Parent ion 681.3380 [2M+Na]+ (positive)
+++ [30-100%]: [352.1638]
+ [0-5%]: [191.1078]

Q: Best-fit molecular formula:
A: C18H23N3O3
Q: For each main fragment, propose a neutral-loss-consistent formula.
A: 352.1638 C18H23N3NaO3+
Q: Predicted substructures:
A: amide, benzene ring, pyrrolidine
Q: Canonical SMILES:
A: C1CCC(c2ncon2)N1C(=O)CCOc1cc(C)cc(C)c1C
Q: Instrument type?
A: Bruker timsTOF Pro 2
Q: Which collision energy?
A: 40 eV
Q: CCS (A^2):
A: 244.9
